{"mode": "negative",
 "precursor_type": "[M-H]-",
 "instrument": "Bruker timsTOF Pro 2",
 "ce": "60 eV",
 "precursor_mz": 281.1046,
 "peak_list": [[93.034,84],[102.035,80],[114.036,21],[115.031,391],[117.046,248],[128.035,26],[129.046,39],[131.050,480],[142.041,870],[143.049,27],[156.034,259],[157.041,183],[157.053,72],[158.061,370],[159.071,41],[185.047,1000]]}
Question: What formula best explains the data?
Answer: C15H14N4O2
Question: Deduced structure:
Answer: Cc1cc(C)c(C(=O)Nc2cccc(-c3nnc[nH]3)c2)o1
